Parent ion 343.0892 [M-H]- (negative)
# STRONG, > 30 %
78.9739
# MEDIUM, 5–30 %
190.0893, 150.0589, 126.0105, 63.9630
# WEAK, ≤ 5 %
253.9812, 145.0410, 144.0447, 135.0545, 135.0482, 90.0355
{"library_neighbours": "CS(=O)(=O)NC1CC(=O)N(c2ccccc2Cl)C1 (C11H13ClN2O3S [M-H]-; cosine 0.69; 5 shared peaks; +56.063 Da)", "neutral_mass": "344.0961", "formula": "C15H21ClN2O3S", "precursor_ion": "C15H20ClN2O3S-", "smiles": "CC(C)(C)CS(=O)(=O)NC1CC(=O)N(c2ccccc2Cl)C1", "instrument": "Bruker timsTOF Pro 2", "collision_energy": "60 eV", "ccs": "182.6"}
